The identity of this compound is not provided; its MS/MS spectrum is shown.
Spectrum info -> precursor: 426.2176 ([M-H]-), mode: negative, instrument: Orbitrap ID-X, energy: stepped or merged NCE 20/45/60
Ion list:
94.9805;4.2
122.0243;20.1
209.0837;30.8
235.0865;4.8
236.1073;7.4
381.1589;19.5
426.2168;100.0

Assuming [M-H]-, what neutral mass results? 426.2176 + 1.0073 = 427.2249 Da.
45 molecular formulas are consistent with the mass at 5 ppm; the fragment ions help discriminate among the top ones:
C13H34N9O3PS +1.4 ppm, 78%
C17H27F2N9O2 -1.6 ppm, 81%
C27H29N3O2 -2.6 ppm, 95%
C18H31FN7O2P -2.8 ppm, 90%
Most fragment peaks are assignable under C27H29N3O2, so it is kept (-2.6 ppm, RDBE 15).
Assigned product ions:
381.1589 C25H21N2O2-, loss of dimethylamine or ethylamine (C2H7N)
236.1073 C16H14NO-, loss of C11H14N2O
235.0865 C15H11N2O-, loss of C12H17NO
209.0837 C14H11NO-, loss of C13H17N2O
Which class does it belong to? Anilides
Taken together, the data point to Mozavaptan (C27H29N3O2; N(C(=O)c1ccccc1C)c1ccc(C(=O)N2CCCC(N(C)C)c3ccccc32)cc1).
